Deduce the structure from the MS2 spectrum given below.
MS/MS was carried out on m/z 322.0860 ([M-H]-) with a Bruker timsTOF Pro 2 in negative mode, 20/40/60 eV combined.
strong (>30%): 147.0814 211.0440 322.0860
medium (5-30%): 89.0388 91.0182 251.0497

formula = C14H17N3O4S
name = N-(5-ethyl-1,2,4-oxadiazol-3-yl)-2,2-dimethyl-2,3-dihydro-1-benzofuran-7-sulfonamide
smiles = CCc1nc(NS(=O)(=O)c2cccc3c2OC(C)(C)C3)no1
